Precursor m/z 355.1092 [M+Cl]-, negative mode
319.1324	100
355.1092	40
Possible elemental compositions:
C14H25FN2OS2 (+1.8 ppm), C16H21ClN4O (-1.8 ppm), C19H22F2S (-3.8 ppm); 23 CHNOPSFCl formulas within 5 ppm
Neutral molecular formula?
C16H21ClN4O
Formula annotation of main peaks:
319.1324 C16H20ClN4O-
Candidate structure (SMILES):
Clc1ccc2c(NCCCCN3CCOCC3)ncnc2c1
Chemical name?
7-chloro-N-(4-morpholin-4-ylbutyl)quinazolin-4-amine
MS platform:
Orbitrap ID-X
Which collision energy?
15% (normalized)
